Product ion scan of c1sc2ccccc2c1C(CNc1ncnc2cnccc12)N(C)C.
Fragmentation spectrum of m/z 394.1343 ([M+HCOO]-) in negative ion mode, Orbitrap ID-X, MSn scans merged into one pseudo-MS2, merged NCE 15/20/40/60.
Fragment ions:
348.127 = 1000 C19H18N5S- / 158.059 = 642 C8H6N4- / 145.051 = 101 C7H5N4-
